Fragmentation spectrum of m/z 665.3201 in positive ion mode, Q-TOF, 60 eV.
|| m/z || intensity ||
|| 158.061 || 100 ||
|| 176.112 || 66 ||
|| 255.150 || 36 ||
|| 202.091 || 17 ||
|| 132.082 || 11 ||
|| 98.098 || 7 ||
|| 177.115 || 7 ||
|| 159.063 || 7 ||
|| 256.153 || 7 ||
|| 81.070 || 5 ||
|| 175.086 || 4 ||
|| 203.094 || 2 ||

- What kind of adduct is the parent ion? [2M+H]+
- Based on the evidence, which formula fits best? C18H24N2O2S
- Composition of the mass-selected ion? C36H49N4O4S2+
- What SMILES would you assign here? CCS(=O)C1CCCC(NC(=O)c2c(C)[nH]c3ccccc23)C1
